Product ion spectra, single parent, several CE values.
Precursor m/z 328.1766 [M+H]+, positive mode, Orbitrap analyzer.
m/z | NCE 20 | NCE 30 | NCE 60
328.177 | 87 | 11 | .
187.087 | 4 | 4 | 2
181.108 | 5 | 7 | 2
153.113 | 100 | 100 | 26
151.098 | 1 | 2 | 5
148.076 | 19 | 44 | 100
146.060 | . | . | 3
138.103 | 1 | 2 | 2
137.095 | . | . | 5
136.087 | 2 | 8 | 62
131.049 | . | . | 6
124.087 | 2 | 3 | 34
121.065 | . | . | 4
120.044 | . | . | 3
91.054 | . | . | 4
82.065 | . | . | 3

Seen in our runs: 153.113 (C7H13N4+) tops the low-energy scan, 148.076 (C9H10NO+) tops the high-energy scan.
formula: C17H21N5O2
smiles: O=C(NCc1nnc2n1CCCC2)C1NCCOc2ccccc21
name: N-({5H,6H,7H,8H-[1,2,4]triazolo[4,3-a]pyridin-3-yl}methyl)-2,3,4,5-tetrahydro-1,4-benzoxazepine-5-carboxamide
